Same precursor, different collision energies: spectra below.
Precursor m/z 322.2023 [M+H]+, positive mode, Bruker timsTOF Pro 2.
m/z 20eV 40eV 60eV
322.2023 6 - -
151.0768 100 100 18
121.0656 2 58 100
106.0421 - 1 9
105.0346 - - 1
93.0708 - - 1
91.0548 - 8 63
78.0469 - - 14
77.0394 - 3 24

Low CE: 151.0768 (C9H11O2+) most intense. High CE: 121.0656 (C8H9O+) most intense.
Determine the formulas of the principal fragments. 151.0768 C9H11O2+, 121.0656 C8H9O+, 91.0548 C7H7+, 78.0469 C6H6+, 77.0394 C6H5+. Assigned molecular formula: C18H27NO4. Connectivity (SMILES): CCN(Cc1ccc(OC)cc1OC)C(=O)C1CCCOC1C.
